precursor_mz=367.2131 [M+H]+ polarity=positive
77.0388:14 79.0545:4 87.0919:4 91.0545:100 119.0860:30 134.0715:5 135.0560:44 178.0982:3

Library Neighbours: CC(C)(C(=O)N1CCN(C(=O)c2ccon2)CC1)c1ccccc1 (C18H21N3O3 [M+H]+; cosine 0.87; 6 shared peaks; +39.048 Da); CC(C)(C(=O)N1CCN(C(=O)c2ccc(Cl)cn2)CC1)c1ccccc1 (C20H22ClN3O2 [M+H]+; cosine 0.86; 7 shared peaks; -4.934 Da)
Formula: C21H26N4O2
Precursor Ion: C21H27N4O2+
Smiles: CC(C)(C(=O)N1CCN(C(=O)c2cc(C3CC3)[nH]n2)CC1)c1ccccc1
Instrument: Bruker timsTOF Pro 2
Collision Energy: 60 eV
Ccs: 193.3
